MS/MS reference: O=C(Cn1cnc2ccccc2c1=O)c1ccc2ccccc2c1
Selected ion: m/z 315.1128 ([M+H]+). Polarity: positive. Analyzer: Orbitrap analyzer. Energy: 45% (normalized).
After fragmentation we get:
[
141.070[1.00]
147.055[0.21]
155.049[0.04]
258.091[0.10]
315.113[0.15]
]
